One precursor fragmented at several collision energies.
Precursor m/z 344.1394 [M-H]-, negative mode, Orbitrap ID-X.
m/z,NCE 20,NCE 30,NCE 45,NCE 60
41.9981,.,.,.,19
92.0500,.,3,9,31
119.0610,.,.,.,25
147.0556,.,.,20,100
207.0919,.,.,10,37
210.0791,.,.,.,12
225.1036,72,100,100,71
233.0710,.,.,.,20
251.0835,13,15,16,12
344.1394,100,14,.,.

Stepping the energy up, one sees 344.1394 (C21H18N3O2-) lose its lead to 147.0556 (C8H7N2O-).
Peak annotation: 251.0835 C15H11N2O2-, 233.0710 C15H9N2O-, 225.1036 C14H13N2O-, 210.0791 C13H10N2O-, 207.0919 C14H11N2-, 147.0556 C8H7N2O-, 119.0610 C7H7N2-, 92.0500 C6H6N-. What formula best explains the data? C21H19N3O2. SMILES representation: Cc1cc(NC(=O)Nc2ccccc2)ccc1NC(=O)c1ccccc1.
